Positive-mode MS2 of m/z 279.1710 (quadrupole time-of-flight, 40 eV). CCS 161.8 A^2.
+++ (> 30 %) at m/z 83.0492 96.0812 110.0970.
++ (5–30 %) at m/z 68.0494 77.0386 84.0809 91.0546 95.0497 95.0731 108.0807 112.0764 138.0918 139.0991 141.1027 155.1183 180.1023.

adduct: [M+H]+
formula: C15H22N2O3
smiles: COc1ccccc1OCCN1CC(C)C(C(N)=O)C1
